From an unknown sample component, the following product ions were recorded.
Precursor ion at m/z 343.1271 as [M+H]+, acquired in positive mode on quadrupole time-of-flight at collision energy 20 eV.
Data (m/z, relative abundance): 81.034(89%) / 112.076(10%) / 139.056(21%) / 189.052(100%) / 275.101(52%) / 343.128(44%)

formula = C16H17F3N2O3
groups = methoxy; urea; benzene ring; furan; aryl fluoride
smiles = COc1ccc(C(NC(=O)N(C)Cc2ccco2)C(F)F)cc1F
name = 1-[2,2-difluoro-1-(3-fluoro-4-methoxyphenyl)ethyl]-3-[(furan-2-yl)methyl]-3-methylurea
